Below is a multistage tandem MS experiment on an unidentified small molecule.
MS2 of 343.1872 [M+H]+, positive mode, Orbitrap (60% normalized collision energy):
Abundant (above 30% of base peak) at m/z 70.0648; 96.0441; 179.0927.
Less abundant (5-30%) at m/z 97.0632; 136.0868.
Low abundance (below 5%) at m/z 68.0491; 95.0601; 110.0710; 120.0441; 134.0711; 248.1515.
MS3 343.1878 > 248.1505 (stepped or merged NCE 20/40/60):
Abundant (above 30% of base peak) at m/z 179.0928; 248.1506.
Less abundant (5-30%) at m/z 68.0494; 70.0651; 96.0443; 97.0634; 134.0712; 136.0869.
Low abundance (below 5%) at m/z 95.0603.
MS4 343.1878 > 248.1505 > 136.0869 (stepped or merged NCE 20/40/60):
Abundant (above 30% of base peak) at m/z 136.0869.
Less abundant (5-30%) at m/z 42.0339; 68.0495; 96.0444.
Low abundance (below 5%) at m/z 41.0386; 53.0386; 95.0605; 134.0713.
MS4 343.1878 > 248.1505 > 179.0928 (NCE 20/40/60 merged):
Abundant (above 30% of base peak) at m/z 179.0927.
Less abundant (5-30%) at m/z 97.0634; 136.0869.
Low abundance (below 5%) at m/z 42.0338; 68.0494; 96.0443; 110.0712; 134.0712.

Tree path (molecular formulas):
C17H23N6O2+ -(C5H5NO)-> C12H18N5O+ -(C5H8N2O)-> C7H10N3+
C17H23N6O2+ -(C5H5NO)-> C12H18N5O+ -(C4H7N)-> C8H11N4O+
Formula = C17H22N6O2
Smiles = Cc1nc2n(n1)CC(NC(=O)N1CCC(Oc3ccncc3)C1)CC2
